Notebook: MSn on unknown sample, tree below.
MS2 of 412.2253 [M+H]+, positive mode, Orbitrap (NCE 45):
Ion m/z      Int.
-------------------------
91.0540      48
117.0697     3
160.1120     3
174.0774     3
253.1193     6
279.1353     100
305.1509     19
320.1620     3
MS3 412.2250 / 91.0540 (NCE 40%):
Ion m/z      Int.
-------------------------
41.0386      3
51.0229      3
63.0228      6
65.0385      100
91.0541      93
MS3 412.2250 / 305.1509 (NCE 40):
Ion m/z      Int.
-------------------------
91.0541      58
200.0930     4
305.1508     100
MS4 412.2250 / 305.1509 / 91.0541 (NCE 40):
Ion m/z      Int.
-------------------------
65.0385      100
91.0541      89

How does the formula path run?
C24H26N7+, minus C17H19N7 gives C7H7+
C24H26N7+, minus C7H9N gives C17H17N6+, minus C10H10N6 gives C7H7+
1. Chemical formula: C24H25N7
2. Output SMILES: c1ccc(CNc2nc(N3CCN(Cc4ccccc4)CC3)nc3nccnc23)cc1
3. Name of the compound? N-benzyl-2-(4-benzylpiperazin-1-yl)pteridin-4-amine
